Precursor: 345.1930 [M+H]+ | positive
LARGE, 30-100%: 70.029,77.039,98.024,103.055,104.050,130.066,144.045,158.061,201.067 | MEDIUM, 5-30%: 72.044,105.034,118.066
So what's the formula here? C18H24N4O3
Main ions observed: 158.061 C10H8NO+; 130.066 C9H8N+; 77.039 C6H5+
Key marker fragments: 77.039 = phenyl
Unsaturation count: 9
Compound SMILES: CCC(C)NC(=O)CCNC(=O)NCc1cc(-c2ccccc2)no1
Instrument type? Bruker timsTOF Pro 2
Collision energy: 60 eV
Collision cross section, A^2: 192.6
